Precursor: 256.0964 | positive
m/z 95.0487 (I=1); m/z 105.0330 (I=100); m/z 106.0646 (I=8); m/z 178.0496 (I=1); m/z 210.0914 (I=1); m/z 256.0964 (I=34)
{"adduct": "[M+H]+", "formula": "C15H13NO3", "groups": "carboxylic acid; ketone; benzene ring", "smiles": "O=C(c1ccccc1)c1ccc2n1CCC2C(=O)O", "name": "Ketorolac", "instrument": "Orbitrap ID-X", "collision_energy": "NCE 20%"}
